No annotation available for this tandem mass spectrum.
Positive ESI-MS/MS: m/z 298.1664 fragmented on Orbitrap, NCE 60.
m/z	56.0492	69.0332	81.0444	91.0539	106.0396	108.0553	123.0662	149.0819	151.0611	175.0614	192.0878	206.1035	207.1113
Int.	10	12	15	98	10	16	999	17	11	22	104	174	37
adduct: [M+H]+
neutral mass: 297.1590
precursor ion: C16H20N5O+
fragments: 207.1113 C9H13N5O+, 206.1035 C9H12N5O+, 192.0878 C8H10N5O+, 123.0662 C5H7N4+, 91.0539 C7H7+
neutral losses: C7H8 (toluene) to 206.1035
diagnostic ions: 91.0539 = benzyl/tropylium
formula: C16H19N5O
rdbe: 10
groups: aniline nitrogen; benzene ring; pyrazole
smiles: Cn1ncc(-c2noc(C(C)(C)Cc3ccccc3)n2)c1N
